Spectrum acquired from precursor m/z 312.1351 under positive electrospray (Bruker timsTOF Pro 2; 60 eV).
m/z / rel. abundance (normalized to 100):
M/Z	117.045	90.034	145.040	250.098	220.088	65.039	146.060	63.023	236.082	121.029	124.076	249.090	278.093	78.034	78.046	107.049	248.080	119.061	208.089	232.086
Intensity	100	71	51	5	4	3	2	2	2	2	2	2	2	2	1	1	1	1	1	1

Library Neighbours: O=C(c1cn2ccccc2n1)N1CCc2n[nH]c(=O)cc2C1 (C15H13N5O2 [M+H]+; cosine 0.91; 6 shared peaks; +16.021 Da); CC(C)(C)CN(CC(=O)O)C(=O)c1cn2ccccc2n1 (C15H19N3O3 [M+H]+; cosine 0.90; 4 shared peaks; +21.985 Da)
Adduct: [M+H]+
Neutral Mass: 311.1270
Formula: C17H17N3O3
Rdbe: 11
Smiles: COc1cc(C)c(NC(=O)c2cn3ccccc3n2)cc1OC
Name: N-(4,5-dimethoxy-2-methylphenyl)imidazo[1,2-a]pyridine-2-carboxamide
